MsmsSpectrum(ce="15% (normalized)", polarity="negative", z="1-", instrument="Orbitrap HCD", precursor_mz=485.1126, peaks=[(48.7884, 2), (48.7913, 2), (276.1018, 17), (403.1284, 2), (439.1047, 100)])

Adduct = [M+HCOO]-
Formula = C23H21ClN2O5
Smiles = COC(=O)c1ccc(C2c3[nH]c4ccccc4c3CC(C(=O)OC)N2C(=O)CCl)cc1
Name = RSL3
